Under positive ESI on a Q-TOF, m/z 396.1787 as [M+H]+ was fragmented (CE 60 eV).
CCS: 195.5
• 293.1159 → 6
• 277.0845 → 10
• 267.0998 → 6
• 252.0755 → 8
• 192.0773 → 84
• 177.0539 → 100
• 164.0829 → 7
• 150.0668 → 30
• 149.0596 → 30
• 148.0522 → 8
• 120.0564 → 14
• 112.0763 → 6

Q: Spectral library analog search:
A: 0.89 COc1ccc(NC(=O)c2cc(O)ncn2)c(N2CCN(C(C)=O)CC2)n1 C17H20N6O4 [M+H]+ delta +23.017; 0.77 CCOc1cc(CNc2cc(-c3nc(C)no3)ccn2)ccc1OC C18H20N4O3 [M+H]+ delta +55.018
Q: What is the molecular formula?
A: C19H21N7O3
Q: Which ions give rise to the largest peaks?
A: 277.0845 C14H9N6O+; 267.0998 C13H11N6O+; 192.0773 C9H10N3O2+; 164.0829 C8H10N3O+; 150.0668 C7H8N3O+; 148.0522 C7H6N3O+; 120.0564 C6H6N3+; 112.0763 C6H10NO+
Q: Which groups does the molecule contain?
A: amide; methoxy; pyridine; piperazine; pyrazole; pyrimidine
Q: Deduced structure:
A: N1(c2nc(OC)ccc2NC(=O)c2ccnc3ccnn23)CCN(C(C)=O)CC1
